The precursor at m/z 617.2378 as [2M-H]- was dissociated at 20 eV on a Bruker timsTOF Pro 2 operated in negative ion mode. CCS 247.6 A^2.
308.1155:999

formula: C16H15N5O2
